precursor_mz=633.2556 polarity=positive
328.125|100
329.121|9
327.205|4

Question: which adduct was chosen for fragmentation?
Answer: [2M+Na]+
Question: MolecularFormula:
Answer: C16H17F2N3O
Question: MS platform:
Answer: Bruker timsTOF Pro 2
Question: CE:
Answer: 20 eV
Question: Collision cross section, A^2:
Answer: 249.8
